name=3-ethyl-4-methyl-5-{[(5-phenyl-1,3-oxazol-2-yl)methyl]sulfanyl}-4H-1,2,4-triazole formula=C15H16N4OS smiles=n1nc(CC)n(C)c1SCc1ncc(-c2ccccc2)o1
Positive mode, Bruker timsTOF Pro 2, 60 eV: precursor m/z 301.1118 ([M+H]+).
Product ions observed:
(77.0385 41) [C6H5+]
(102.0467 2)
(103.0547 100)
(105.0338 31)
Ion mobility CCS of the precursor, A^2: 173.2
